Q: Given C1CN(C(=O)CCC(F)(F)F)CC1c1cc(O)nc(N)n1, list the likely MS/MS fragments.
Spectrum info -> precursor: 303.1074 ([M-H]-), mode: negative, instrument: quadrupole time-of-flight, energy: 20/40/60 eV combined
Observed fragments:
Mz 94.0294 Int 3 "C5H4NO-"
Mz 136.0878 Int 5 "C7H10N3-"
Mz 137.0722 Int 30 "C7H9N2O-"
Mz 179.0937 Int 100 "C8H11N4O-"
Mz 303.1069 Int 66 "C12H14F3N4O2-"
Collision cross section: 184.5
